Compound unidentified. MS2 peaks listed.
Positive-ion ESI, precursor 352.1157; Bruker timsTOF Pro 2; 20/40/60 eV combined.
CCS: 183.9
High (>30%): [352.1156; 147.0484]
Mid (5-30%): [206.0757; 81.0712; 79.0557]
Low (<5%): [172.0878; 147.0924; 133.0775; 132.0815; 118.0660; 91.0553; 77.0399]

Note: [M+H]+ assumed; M = 352.1157 - 1.0073 = 351.1084 Da.
Formula: C16H21N3O2S2, +2.6 ppm, RDBE 8 (one of 88 candidates at 10 ppm).
My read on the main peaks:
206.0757 C10H12N3S+, loss of C6H10O2S
147.0484 C6H11O2S+, loss of C10H11N3S
81.0712 C6H9+, loss of C10H13N3O2S2
79.0557 C6H7+, loss of C10H15N3O2S2
Structural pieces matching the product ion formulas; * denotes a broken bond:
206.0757 *Sc1nnc(-c2ccc(C)cc2)n1C
147.0484 *CC1CCS(=O)(=O)CC1
79.0557 *c1ccc(*)cc1
Hit: 4-({[4-methyl-5-(4-methylphenyl)-4H-1,2,4-triazol-3-yl]sulfanyl}methyl)-1lambda6-thiane-1,1-dione, C16H21N3O2S2, Cc1ccc(-c2nnc(SCC3CCS(=O)(=O)CC3)n2C)cc1
